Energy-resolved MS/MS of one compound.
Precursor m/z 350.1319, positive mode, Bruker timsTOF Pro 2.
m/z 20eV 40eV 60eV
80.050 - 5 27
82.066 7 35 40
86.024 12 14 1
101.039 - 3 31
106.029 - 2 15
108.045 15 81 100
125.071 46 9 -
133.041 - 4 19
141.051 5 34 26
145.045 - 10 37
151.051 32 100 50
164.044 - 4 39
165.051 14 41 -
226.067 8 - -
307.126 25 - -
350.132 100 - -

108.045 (C6H6NO+) becomes the base peak at high energy, while 350.132 (C17H18F2N3O3+) holds that role at low energy.
ADDUCT	[M+H]+
FRAGMENTS	307.126 C16H17F2N2O2+; 165.051 C10H7F2+; 164.044 C7H6N3O2+; 151.051 C7H7N2O2+; 145.045 C10H6F+; 141.051 C8H7F2+; 125.071 C6H9N2O+; 108.045 C6H6NO+
FORMULA	C17H17F2N3O3
SMILES	Cn1cc(C(N)=O)cc1C(=O)N1CC(O)CC1c1ccc(F)c(F)c1
